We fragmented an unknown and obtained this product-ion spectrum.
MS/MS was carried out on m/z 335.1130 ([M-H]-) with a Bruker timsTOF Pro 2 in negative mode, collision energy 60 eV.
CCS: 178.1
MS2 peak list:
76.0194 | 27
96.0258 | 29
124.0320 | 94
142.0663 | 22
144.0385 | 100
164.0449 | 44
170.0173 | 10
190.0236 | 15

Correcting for [M-H]-, the parent compound comes out at 335.1130 + 1.0073 = 336.1203 Da.
Of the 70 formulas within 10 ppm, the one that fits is C16H15F3N4O (+1.4 ppm, RDBE 10).
Fragment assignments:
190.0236 C6H3F3N3O-, loss of C10H11N
170.0173 C6H2F2N3O-, loss of C10H12FN
164.0449 C5H5F3N3-, loss of C11H9NO
142.0663 C10H8N-, loss of C6H6F3N3O
124.0320 C5H3FN3-, loss of C11H11F2NO
Parts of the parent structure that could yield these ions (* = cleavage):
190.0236 *C(=O)Nc1[nH]nc(C(F)(F)F)c1C
164.0449 *Nc1[nH]nc(C(F)(F)F)c1C
142.0663 *Cc1c[nH]c2cccc(C)c12
The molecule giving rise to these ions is Cc1c(C(F)(F)F)n[nH]c1NC(=O)Cc1c[nH]c2cccc(C)c12 (C16H15F3N4O).
